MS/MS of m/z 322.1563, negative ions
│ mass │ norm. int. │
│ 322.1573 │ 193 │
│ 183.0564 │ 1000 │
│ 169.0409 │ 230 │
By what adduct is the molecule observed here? [M-H]-. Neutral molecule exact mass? 323.1634. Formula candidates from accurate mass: C11H23ClFN7O (-0.3 ppm), C19H21N3O2 (+0.6 ppm), C7H18F5N9 (+9.4 ppm); 29 CHNOPSFCl formulas within 10 ppm. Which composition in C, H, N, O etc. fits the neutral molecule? C19H21N3O2. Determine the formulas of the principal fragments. 183.0564 C11H7N2O-; 169.0409 C10H5N2O-. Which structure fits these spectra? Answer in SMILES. CC1CCC(NC(=O)Cn2cc(C#N)c(=O)c3ccccc32)CC1. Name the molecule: 2-(3-cyano-4-oxo-1,4-dihydroquinolin-1-yl)-N-(4-methylcyclohexyl)acetamide. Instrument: Bruker timsTOF Pro 2. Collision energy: 20 eV. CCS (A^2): 194.1.
